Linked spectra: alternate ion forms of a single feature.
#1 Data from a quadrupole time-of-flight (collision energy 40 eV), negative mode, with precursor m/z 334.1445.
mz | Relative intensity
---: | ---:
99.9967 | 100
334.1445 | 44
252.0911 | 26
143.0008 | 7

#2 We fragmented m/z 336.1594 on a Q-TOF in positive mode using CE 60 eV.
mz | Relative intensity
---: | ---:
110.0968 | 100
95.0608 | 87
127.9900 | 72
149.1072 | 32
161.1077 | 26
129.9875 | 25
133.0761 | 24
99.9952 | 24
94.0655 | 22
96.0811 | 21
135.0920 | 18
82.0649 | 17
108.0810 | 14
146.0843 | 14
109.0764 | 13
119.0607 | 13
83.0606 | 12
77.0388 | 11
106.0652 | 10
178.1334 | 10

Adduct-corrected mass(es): 335.1518 from 334.1445 as [M-H]-; 335.1521 from 336.1594 as [M+H]+.
Which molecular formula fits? C16H22ClN5O
Label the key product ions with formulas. from the [M-H]- precursor, 252.0911 C12H15ClN3O-, 143.0008 C5H4ClN2O-, 99.9967 C4H3ClN-
Please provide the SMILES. CN1CCCC(CNC(=O)c2cc(Cl)c[nH]2)C1c1ccnn1C
Any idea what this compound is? 4-chloro-N-{[(2R,3S)-1-methyl-2-(1-methyl-1H-pyrazol-5-yl)piperidin-3-yl]methyl}-1H-pyrrole-2-carboxamide
